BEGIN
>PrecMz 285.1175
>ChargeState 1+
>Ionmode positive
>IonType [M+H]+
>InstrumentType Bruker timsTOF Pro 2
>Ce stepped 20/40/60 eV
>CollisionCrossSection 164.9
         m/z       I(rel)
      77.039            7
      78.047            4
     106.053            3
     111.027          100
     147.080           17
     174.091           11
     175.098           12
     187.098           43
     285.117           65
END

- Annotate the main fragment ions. 187.098 C10H11N4+; 175.098 C9H11N4+; 174.091 C9H10N4+; 111.027 C6H7S+; 78.047 C6H6+; 77.039 C6H5+
- m/z 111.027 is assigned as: C6H7S+
- What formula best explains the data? C15H16N4S
- Substructures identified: aniline nitrogen, benzene ring, thiophene
- In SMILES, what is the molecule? c1cc(NCc2ccc(C)s2)cc(-c2n[nH]c(C)n2)c1
